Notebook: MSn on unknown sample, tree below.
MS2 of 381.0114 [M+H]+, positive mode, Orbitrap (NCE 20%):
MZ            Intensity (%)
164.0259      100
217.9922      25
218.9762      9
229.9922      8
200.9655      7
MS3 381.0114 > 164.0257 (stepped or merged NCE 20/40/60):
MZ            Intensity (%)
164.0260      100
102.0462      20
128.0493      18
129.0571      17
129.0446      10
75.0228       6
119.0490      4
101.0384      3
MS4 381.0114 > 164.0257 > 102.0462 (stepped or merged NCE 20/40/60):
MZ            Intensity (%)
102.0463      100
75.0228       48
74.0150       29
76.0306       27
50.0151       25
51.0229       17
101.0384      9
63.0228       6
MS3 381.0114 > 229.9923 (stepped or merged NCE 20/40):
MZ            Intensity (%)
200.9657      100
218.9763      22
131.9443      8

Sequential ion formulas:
C15H15BrClN4O+ -(C6H8BrN3O)-> C9H7ClN+
C15H15BrClN4O+ -(C8H6ClN)-> C7H9BrN3O+
{"formula": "C15H14BrClN4O", "smiles": "Cc1c(Br)c(C(=O)NCc2cc3cc(Cl)ccc3[nH]2)nn1C"}
